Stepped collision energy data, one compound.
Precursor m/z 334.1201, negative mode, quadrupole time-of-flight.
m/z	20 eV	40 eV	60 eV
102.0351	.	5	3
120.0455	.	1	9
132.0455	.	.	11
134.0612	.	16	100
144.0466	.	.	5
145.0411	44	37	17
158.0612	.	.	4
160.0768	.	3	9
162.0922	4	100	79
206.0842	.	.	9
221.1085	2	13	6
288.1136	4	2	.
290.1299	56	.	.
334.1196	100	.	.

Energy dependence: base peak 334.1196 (C19H16N3O3-) at low CE -> 134.0612 (C8H8NO-) at high CE.
Adduct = [M-H]-
Fragments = 290.1299 C18H16N3O-; 162.0922 C10H12NO-; 145.0411 C8H5N2O-; 134.0612 C8H8NO-; 132.0455 C8H6NO-
Formula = C19H17N3O3
Smiles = CC1CCN(C(=O)c2n[nH]c(=O)c3ccccc23)c2c(O)cccc21
Name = 4-(8-hydroxy-4-methyl-1,2,3,4-tetrahydroquinoline-1-carbonyl)-1,2-dihydrophthalazin-1-one
